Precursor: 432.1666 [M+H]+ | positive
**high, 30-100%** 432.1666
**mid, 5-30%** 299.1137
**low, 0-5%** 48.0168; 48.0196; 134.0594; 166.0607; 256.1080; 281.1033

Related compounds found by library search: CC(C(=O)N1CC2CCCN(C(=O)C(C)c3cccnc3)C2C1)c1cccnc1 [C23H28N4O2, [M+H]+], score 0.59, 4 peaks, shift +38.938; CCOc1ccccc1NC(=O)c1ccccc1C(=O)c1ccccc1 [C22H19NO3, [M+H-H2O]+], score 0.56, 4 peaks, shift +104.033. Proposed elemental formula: C23H21N5O4. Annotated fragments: 299.1137 C15H15N4O3+. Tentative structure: COc1ccccc1C=NNC(=O)c1cccc(C(=O)NN=Cc2ccccc2OC)n1. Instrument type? Orbitrap ID-X. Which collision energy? 20% (normalized).
